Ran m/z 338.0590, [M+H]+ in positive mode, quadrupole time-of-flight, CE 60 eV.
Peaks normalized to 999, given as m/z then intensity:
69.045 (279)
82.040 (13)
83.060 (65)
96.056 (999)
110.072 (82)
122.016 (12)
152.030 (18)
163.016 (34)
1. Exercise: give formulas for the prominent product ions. 110.072 C5H8N3+, 96.056 C4H6N3+, 69.045 C3H5N2+
2. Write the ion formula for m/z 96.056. C4H6N3+
3. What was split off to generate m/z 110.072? C7H4F4O2S
4. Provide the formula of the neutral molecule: C12H11F4N3O2S
5. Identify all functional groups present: aniline nitrogen, sulfonamide, benzene ring, pyrazole, trifluoromethyl, aryl fluoride
6. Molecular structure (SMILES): CCn1cc(NS(=O)(=O)c2ccc(F)cc2C(F)(F)F)cn1
7. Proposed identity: N-(1-ethyl-1H-pyrazol-4-yl)-4-fluoro-2-(trifluoromethyl)benzene-1-sulfonamide
